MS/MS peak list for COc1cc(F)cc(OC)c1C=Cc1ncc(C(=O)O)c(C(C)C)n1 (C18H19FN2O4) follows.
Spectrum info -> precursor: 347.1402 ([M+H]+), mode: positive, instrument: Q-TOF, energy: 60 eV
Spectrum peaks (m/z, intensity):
311.104 32 C17H15N2O4+
269.094 80
268.107 27
267.114 71
255.096 66 C15H12FN2O+
254.082 36
253.084 37
252.089 39
242.084 39
241.082 63
225.085 50
223.087 32
210.079 24
194.061 51
166.043 34 C9H7FO2+
96.082 24
94.066 60
81.058 59
80.050 100
77.039 34
Collision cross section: 187.1
